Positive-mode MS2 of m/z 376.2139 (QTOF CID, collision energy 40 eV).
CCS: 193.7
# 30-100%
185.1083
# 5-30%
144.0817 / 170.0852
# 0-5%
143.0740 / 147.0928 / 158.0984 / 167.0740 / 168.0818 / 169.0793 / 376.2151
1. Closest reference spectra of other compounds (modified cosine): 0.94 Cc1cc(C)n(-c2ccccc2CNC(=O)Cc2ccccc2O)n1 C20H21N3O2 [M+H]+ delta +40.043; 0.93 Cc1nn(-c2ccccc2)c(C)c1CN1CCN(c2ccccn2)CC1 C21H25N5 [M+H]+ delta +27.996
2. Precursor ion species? [M+H]+
3. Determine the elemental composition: C22H25N5O
4. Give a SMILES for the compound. Cc1cc(C)n(-c2ccccc2CNC(=O)c2cc(N3CCCC3)ccn2)n1
